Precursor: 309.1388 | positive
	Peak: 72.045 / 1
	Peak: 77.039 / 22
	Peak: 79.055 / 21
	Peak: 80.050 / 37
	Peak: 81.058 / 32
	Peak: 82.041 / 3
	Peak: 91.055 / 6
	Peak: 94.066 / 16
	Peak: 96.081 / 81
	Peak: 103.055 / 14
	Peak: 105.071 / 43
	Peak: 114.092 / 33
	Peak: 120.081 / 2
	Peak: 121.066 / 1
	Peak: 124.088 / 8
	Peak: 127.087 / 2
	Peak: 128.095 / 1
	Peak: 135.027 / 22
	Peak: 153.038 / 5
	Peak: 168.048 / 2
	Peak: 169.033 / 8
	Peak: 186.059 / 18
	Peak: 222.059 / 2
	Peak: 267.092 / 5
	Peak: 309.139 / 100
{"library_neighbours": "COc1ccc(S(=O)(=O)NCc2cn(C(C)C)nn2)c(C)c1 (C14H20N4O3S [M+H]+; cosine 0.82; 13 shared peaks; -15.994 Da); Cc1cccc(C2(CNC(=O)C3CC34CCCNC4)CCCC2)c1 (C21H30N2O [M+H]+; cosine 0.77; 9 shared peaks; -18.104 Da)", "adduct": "[M+H]+", "formula": "C14H20N4O2S", "fragments": "105.071 C8H9+; 79.055 C6H7+; 77.039 C6H5+", "smiles": "CCc1ccccc1S(=O)(=O)NCc1cn(C(C)C)nn1", "instrument": "Bruker timsTOF Pro 2", "collision_energy": "stepped 20/40/60 eV", "ccs": "173.8"}
